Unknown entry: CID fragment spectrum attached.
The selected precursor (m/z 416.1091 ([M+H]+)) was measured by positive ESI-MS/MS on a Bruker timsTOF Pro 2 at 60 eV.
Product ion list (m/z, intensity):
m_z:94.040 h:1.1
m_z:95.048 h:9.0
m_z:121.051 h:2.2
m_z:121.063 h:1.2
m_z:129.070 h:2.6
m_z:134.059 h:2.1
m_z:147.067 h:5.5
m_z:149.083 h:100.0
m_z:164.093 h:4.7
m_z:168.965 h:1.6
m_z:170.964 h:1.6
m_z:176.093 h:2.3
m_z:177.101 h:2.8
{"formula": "C19H22BrN5O", "groups": "aniline nitrogen, benzene ring, aryl bromide", "name": "N-{[4-(3-bromophenyl)oxan-4-yl]methyl}-3-ethyl-[1,2,4]triazolo[4,3-b]pyridazin-6-amine", "smiles": "CCc1nnc2ccc(NCC3(c4cccc(Br)c4)CCOCC3)nn12"}
